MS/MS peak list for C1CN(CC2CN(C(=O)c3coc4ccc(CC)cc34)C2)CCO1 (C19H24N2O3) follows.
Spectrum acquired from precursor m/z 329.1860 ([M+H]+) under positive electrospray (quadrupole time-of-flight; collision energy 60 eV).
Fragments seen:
70.066: 4 / 72.082: 3 / 91.055: 11 / 100.077: 89 /
102.047: 8 / 115.055: 22 / 117.071: 10 / 127.055: 3 /
130.043: 31 / 145.066: 2 / 158.037: 10 / 173.060: 100
Collision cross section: 177.1
